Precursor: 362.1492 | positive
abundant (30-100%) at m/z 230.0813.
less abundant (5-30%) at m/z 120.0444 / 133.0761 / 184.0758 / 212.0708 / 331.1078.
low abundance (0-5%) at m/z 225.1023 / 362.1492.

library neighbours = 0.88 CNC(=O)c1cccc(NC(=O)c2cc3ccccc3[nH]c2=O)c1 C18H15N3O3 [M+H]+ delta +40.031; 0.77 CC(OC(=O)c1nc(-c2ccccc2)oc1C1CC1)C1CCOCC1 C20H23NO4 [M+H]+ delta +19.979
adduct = [M+H]+
formula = C21H19N3O3
rdbe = 14
smiles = CNC(=O)c1cccc(NC(=O)c2nc(-c3ccccc3)oc2C2CC2)c1
instrument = Orbitrap ID-X
collision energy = NCE 20%
